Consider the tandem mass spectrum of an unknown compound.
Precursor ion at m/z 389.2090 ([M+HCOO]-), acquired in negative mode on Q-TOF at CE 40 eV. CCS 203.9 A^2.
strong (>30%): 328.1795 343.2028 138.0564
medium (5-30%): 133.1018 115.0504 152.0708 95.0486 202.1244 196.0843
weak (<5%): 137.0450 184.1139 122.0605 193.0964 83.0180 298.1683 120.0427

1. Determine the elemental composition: C20H28N2O3
2. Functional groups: amide; alcohol; secondary amine; benzene ring; furan
3. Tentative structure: C(NC(=O)c1cc(C)oc1C)C(CO)NCc1c(C)cc(C)cc1C
